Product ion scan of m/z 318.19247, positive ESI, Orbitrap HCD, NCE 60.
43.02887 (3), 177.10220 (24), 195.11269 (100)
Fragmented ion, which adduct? [M+H]+. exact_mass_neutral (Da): 317.1852. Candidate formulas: C16H23N5O2 (+0.1 ppm), C16H31NOS2 (+1.5 ppm), C11H26F3N5S (-2.9 ppm); 9 CHNOPSFCl formulas within 5 ppm. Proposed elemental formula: C16H23N5O2. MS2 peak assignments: 177.10220 C10H13N2O+; 43.02887 CH3N2+. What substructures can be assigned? amide, pyrazole. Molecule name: 3-cyclohexyl-N-[2-(5-methyl-1,2,4-oxadiazol-3-yl)propan-2-yl]-1H-pyrazole-5-carboxamide. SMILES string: Cc1nc(C(C)(C)NC(=O)c2cc(C3CCCCC3)[nH]n2)no1.
